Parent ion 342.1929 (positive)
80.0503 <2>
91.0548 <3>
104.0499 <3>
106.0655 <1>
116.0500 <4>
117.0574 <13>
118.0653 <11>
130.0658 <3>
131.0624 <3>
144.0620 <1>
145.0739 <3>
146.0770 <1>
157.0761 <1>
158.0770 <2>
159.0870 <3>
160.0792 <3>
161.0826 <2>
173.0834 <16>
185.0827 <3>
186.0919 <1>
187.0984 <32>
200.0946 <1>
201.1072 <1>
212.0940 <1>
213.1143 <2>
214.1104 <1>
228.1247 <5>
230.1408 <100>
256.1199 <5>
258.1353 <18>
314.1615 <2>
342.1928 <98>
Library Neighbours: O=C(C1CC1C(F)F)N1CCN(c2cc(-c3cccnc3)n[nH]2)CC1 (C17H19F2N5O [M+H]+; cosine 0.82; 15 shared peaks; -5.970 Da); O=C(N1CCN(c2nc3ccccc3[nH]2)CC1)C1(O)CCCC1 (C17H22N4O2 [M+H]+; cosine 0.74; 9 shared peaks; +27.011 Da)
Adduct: [M+H]+
Candidate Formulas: C18H23N5O2 (+1.3 ppm), C13H24ClN9 (+3.8 ppm), C13H21F2N9 (-9.3 ppm), C10H24FN7O5 (+9.8 ppm); 32 CHNOPSFCl formulas within 10 ppm
Formula: C18H23N5O2
Smiles: O=C(C(O)C1CCC1)N1CCN(c2cc(-c3cccnc3)n[nH]2)CC1
Name: 2-cyclobutyl-2-hydroxy-1-{4-[3-(pyridin-3-yl)-1H-pyrazol-5-yl]piperazin-1-yl}ethan-1-one
Instrument: Bruker timsTOF Pro 2
Collision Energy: stepped 20/40/60 eV
Ccs: 193.6
